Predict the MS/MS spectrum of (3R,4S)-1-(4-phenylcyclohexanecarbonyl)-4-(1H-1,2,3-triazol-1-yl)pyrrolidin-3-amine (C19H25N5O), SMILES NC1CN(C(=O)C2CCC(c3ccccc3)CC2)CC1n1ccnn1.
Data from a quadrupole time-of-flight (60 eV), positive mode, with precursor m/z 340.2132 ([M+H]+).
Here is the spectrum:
79.0547; 3 | 81.0703; 3 | 83.0610; 4 | 85.0762; 2 | 91.0547; 100 | 97.0764; 3 | 105.0703; 2 | 115.0545; 5
117.0706; 10
CCS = 189.0
